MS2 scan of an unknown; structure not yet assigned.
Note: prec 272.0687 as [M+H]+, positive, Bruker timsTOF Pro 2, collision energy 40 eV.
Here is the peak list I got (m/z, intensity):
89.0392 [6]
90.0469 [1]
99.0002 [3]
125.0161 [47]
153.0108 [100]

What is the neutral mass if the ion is [M+H]+? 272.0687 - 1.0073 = 271.0614 Da.
Mass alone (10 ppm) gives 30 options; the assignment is C12H14ClNO4, error +1.1 ppm, RDBE 6.
Major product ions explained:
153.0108 C8H6ClO+, loss of C4H9NO3
125.0161 C7H6Cl+, loss of C5H9NO4; chlorobenzyl
89.0392 C7H5+, loss of C5H10ClNO4
Q: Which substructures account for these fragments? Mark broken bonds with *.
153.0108 *C(=O)c1ccc(C)cc1Cl
125.0161 *c1ccc(C)cc1Cl
89.0392 *c1ccc(C)cc1*
Confirmed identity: 3-[(2-chloro-4-methylphenyl)formamido]-2-hydroxy-2-methylpropanoic acid, C12H14ClNO4, N(CC(C)(O)C(=O)O)C(=O)c1ccc(C)cc1Cl
